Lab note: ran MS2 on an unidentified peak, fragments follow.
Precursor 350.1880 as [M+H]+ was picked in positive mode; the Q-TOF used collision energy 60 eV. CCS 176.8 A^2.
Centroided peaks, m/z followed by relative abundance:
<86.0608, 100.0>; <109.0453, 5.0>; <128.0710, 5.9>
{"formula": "C18H24FN3O3", "smiles": "CC(=O)N1CCOCC1C(=O)N1CCN(Cc2cccc(F)c2)CC1", "name": "1-(3-{4-[(3-fluorophenyl)methyl]piperazine-1-carbonyl}morpholin-4-yl)ethan-1-one"}
